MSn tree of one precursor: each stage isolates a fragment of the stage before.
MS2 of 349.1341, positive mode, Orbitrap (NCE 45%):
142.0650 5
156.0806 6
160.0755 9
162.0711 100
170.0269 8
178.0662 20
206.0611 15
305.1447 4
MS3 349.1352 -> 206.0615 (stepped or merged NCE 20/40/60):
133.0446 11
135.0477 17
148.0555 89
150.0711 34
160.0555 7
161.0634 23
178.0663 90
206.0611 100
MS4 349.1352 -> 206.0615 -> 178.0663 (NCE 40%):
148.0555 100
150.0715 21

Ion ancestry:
C21H18FN2O2+ -(C10H9N)-> C11H9FNO2+ -(CO)-> C10H9FNO+
1. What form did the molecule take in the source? [M+H]+
2. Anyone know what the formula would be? C21H17FN2O2
3. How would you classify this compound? Organoheterocyclic compounds > Indoles and derivatives > Indolyl carboxylic acids and derivatives
4. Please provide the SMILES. Cc1c(Cc2ccc3ccccc3n2)c2cc(F)ccc2n1CC(=O)O
